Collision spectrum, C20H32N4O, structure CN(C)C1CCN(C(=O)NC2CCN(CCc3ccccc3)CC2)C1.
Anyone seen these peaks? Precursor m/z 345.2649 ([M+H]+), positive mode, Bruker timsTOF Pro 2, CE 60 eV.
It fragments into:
low abundance [below 5%]: 188.144 [C13H18N+] / 70.065 [C4H8N+] / 98.096 [C6H12N+] | less abundant [5-30%]: 103.054 [C8H7+] / 79.054 [C6H7+] / 77.038 [C6H5+] / 113.071 [C5H9N2O+] / 139.086 [C7H11N2O+] | abundant [above 30% of base peak]: 105.070 [C8H9+]
CCS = 188.6
